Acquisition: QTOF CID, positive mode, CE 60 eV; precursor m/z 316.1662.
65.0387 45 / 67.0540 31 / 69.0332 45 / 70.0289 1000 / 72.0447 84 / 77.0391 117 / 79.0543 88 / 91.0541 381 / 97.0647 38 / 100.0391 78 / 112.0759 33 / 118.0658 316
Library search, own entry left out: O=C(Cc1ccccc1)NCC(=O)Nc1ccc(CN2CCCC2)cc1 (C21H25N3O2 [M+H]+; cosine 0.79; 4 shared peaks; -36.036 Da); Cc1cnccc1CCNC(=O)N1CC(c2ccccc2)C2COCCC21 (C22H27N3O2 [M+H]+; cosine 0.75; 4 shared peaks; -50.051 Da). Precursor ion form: [M+H]+. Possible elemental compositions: C8H23FN7O3P (+1.7 ppm), C17H21N3O3 (+2.0 ppm), C12H22ClN7O (+4.7 ppm), C15H18FN7 (-5.9 ppm), C14H25N3O3S (-8.7 ppm); 34 CHNOPSFCl formulas within 10 ppm. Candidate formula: C17H21N3O3. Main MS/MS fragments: 91.0541 C7H7+; 77.0391 C6H5+; 70.0289 C3H4NO+. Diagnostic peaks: 77.0391 = phenyl. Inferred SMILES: Cc1ccc(-c2noc(N3CCOC4(CCOCC4)C3)n2)cc1.
